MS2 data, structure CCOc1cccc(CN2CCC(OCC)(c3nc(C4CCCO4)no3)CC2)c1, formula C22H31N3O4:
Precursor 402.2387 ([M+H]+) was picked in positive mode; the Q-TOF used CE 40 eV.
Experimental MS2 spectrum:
(71.0490, 3)|(79.0543, 4)|(91.0542, 4)|(99.0806, 2)|(107.0493, 8)|(110.0603, 9)|(123.0554, 4)|(135.0808, 100)|(149.0966, 2)|(164.1075, 5)|(262.1807, 27)|(286.1546, 3)|(332.1974, 3)
